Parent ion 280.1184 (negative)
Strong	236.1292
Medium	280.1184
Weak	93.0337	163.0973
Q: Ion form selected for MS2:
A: [M-H]-
Q: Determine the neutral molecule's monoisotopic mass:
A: 281.1263
Q: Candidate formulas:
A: C9H20ClN5O3 (+0.7 ppm), C8H20N5O4P (+1.4 ppm), C14H19NO5 (-2.3 ppm), C12H18F3NO3 (+6.4 ppm), C7H16F5N5O (-6.5 ppm); 17 CHNOPSFCl formulas within 10 ppm
Q: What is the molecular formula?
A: C14H19NO5
Q: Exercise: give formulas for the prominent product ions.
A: 236.1292 C13H18NO3-
Q: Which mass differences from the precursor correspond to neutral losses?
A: CO2 (carbon dioxide) to 236.1292
Q: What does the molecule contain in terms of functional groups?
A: carboxylic acid, amide, furan
Q: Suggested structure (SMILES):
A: CCc1oc(C(=O)N2CCOCCC2C)cc1C(=O)O
Q: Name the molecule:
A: 2-ethyl-5-(5-methyl-1,4-oxazepane-4-carbonyl)furan-3-carboxylic acid
Q: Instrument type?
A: Bruker timsTOF Pro 2
Q: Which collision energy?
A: 20 eV
Q: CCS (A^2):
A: 191.9
